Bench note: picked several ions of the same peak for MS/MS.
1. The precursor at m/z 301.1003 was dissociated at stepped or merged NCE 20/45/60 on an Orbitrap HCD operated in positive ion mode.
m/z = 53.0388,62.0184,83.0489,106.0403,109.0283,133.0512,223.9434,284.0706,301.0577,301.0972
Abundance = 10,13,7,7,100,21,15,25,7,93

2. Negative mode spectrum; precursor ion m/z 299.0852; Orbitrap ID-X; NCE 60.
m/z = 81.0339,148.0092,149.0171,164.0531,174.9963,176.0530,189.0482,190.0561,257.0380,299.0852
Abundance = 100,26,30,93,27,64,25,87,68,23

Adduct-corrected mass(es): 300.0930 from 301.1003 as [M+H]+, 300.0925 from 299.0852 as [M-H]-.
Q: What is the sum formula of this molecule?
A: C16H16N2O2S
Q: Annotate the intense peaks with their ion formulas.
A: from the [M+H]+ precursor, 109.0283 C6H5O2+; 83.0489 C5H7O+; 53.0388 C4H5+
Q: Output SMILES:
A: O=C(Nc1sc2c(c1C#N)CCC(C)C2)c1ccc(C)o1
